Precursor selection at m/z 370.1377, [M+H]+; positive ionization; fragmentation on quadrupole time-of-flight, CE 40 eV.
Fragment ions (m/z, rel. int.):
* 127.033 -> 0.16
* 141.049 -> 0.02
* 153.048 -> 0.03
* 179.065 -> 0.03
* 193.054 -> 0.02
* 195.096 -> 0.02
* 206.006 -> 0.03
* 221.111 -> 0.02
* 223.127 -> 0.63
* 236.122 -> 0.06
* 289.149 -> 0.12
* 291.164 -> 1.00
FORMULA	C15H23N5O2S2
GROUPS	sulfonamide; piperidine; imidazole; thiazole
SMILES	Cc1nc(N2CCC(CCCn3ccnc3)CC2)sc1S(N)(=O)=O
